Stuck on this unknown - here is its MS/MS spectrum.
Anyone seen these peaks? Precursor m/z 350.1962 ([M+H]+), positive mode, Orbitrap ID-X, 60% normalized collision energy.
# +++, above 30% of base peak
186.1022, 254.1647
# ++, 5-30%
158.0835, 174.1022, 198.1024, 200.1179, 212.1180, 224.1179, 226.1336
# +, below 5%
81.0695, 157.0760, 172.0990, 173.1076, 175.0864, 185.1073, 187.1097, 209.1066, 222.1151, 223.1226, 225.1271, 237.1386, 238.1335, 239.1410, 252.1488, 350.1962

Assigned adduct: [M+H]+. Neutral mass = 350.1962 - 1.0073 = 349.1889 Da.
Against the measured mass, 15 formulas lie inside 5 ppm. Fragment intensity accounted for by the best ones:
C12H27N7O3S -2.0 ppm, 43%
C13H28N5O4P +3.0 ppm, 44%
C14H27F4NO4 +3.7 ppm, 79%
C20H23N5O -3.8 ppm, 100%
C12H24FN7O4 +4.4 ppm, 41%
Fragment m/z 158.0835 (C10H10N2+) is derivable from C20H23N5O only; C14H27F4NO4 lacks the atoms for it.
Taking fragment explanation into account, C20H23N5O ranks highest (-3.8 ppm; RDBE 12).
Here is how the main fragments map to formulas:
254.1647 C16H20N3+, loss of C4H4N2O
226.1336 C14H16N3+, loss of C6H8N2O
212.1180 C13H14N3+, loss of C7H10N2O
200.1179 C12H14N3+, loss of C8H10N2O
186.1022 C11H12N3+, loss of C9H12N2O
174.1022 C10H12N3+, loss of C10H12N2O
158.0835 C10H10N2+, loss of C10H14N3O
Identified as 2,4-dimethyl-7-{4-[(pyrazin-2-yloxy)methyl]piperidin-1-yl}-1,8-naphthyridine (C20H23N5O); SMILES: c1(N2CCC(COc3cnccn3)CC2)ccc2c(C)cc(C)nc2n1
